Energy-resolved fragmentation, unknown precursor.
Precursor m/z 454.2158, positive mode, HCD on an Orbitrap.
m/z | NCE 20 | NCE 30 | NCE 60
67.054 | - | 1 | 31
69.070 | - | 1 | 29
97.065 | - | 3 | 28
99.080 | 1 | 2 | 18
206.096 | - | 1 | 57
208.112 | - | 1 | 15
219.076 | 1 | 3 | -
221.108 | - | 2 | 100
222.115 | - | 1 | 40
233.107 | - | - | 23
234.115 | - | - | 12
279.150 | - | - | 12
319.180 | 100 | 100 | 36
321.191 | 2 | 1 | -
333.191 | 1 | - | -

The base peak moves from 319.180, C21H23N2O+, at the lowest energy to 221.108, C15H13N2+, at the highest.
Question: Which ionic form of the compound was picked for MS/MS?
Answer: [M+H]+
Question: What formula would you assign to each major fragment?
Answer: 319.180 C21H23N2O+; 279.150 C18H19N2O+; 233.107 C16H13N2+; 221.108 C15H13N2+; 208.112 C15H14N+; 206.096 C15H12N+; 99.080 C6H11O+; 97.065 C6H9O+
Question: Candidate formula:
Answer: C25H31N3O3S
Question: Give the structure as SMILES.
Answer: O=S1(=O)CCN(Cc2cc(NCC3CCOCC3)c3[nH]c(-c4ccccc4)cc3c2)CC1
